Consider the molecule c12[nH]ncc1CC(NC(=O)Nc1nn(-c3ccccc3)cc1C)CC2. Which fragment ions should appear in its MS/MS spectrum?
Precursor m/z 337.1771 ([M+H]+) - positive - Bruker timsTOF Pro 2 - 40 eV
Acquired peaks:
94.0659/12 = C6H8N+; 121.0767/100 = C7H9N2+; 130.0659/5; 132.0815/4; 138.1030/6 = C7H12N3+; 157.0766/9 = C10H9N2+; 174.1031/21 = C10H12N3+; 200.0826/58 = C11H10N3O+
CCS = 191.2
